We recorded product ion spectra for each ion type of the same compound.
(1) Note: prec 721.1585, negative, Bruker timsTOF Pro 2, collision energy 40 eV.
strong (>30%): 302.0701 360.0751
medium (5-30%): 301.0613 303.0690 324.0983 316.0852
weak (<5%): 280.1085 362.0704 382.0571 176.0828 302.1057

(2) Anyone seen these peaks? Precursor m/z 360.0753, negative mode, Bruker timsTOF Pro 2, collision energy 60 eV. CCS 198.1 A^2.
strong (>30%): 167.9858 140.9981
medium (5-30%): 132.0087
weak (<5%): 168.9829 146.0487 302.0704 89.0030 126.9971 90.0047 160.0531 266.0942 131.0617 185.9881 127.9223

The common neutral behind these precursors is 361.0829 from 721.1585 as [2M-H]-, 361.0826 from 360.0753 as [M-H]-.
1. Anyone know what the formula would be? C17H16ClN3O4
2. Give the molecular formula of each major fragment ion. from the [2M-H]- precursor, 360.0751 C17H15ClN3O4-; 324.0983 C17H14N3O4-; 316.0852 C16H15ClN3O2-; 302.0701 C15H13ClN3O2-; 280.1085 C16H14N3O2-
3. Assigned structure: O=C(O)COc1ccc(NC(=O)C2CCc3ncncc3C2)cc1Cl
4. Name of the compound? 2-[2-chloro-4-(5,6,7,8-tetrahydroquinazoline-6-amido)phenoxy]acetic acid
